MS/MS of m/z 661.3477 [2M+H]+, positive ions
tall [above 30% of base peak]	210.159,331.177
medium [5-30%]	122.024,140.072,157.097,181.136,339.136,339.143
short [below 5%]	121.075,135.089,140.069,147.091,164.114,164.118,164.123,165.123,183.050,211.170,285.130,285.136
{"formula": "C17H22N4O3", "fragments": "331.177 C17H23N4O3+, 210.159 C11H20N3O+, 147.091 C9H11N2+, 140.072 C7H10NO2+, 122.024 C6H4NO2+", "groups": "amide, pyridine, pyrrolidine, pyrazole", "smiles": "CCOCC1CN(C(=O)c2ccc(O)nc2)CC1c1cnn(C)c1", "name": "5-[(3S,4R)-3-(ethoxymethyl)-4-(1-methyl-1H-pyrazol-4-yl)pyrrolidine-1-carbonyl]pyridin-2-ol", "instrument": "Bruker timsTOF Pro 2", "collision_energy": "stepped 20/40/60 eV", "ccs": "265.4"}
